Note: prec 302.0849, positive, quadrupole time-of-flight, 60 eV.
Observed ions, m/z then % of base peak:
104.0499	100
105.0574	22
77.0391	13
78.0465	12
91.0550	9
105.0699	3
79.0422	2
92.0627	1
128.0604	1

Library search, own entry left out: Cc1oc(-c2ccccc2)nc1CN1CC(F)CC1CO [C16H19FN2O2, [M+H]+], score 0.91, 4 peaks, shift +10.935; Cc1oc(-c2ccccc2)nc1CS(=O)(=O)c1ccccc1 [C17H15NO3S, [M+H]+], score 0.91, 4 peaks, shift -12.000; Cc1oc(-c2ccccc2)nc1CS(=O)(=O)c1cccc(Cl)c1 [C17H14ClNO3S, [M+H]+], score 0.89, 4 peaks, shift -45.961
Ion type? [M+H-CH3OH]+
Elemental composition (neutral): C17H19NO4S
Write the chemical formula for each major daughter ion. 105.0574 C7H7N+; 104.0499 C7H6N+; 77.0391 C6H5+
Predicted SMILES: COC(=O)c1ccc(C)c(NS(=O)(=O)c2ccc(C)cc2C)c1
Can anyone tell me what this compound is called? methyl 3-(2,4-dimethylbenzenesulfonamido)-4-methylbenzoate
